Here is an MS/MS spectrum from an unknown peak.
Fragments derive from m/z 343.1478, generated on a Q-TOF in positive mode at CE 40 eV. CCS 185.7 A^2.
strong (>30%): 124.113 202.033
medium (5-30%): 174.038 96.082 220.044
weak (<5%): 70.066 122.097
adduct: [M+H]+
formula: C19H22N2O2S
groups: ester; tertiary amine; benzene ring; piperidine; pyrrolidine; thiazole
smiles: Cc1nc(-c2cccc(C(=O)OC3CCN4CCCC4C3)c2)cs1
name: octahydroindolizin-7-yl 3-(2-methyl-1,3-thiazol-4-yl)benzoate
